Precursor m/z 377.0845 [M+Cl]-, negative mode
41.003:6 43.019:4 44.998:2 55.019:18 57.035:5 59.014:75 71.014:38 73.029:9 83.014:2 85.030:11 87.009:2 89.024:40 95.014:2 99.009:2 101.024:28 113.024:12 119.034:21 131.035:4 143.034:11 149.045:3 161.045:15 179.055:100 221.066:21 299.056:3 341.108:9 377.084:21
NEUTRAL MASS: 342.1162
CANDIDATE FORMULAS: C12H22O11 (-3.3 ppm), C14H25ClFO4P (-3.5 ppm), C12H18F4N4OS (+4.0 ppm); 36 CHNOPSFCl formulas within 5 ppm
FORMULA: C12H22O11
PRECURSOR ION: C12H22ClO11-
FRAGMENTS: 221.066 C8H13O7-, 179.055 C6H11O6-, 119.034 C4H7O4-, 101.024 C4H5O3-, 89.024 C3H5O3-, 71.014 C3H3O2-, 59.014 C2H3O2-, 55.019 C3H3O-
RDBE: 2
CLASS: Organooxygen compounds
SMILES: C(O)C1(O)OC(COC2OC(CO)C(O)C(O)C2O)C(O)C1O
INSTRUMENT: Orbitrap ID-X, MSn scans merged into one pseudo-MS2
COLLISION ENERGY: stepped or merged NCE 20/30/40/60
